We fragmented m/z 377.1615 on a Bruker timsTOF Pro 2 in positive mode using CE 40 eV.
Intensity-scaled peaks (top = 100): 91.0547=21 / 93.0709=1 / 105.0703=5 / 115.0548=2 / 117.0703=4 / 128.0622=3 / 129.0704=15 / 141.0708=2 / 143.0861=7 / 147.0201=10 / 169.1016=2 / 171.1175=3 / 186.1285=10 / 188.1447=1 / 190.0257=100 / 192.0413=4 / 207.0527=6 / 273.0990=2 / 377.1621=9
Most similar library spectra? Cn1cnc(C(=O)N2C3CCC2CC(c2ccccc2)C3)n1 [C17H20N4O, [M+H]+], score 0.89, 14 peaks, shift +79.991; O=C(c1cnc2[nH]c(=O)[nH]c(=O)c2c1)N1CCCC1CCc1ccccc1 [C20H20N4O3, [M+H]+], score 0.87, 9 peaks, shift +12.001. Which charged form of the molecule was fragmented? [M+H]+. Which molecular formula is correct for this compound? C21H20N4O3. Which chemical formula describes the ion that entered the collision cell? C21H21N4O3+. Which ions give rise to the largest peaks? 207.0527 C8H7N4O3+, 190.0257 C8H4N3O3+, 186.1285 C13H16N+, 147.0201 C7H3N2O2+, 143.0861 C11H11+, 129.0704 C10H9+, 105.0703 C8H9+, 91.0547 C7H7+. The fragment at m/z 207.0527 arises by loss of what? C13H14. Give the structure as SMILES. O=C(c1cnc2[nH]c(=O)[nH]c(=O)c2c1)N1C2CCC1CC(c1ccccc1)C2.
